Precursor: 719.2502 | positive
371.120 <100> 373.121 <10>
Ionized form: [2M+Na]+
Which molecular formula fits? C18H21FN2O2S
Fragmentation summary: 371.120 C18H21FN2NaO2S+
Instrument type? Bruker timsTOF Pro 2
Energy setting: 60 eV
CCS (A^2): 240.2
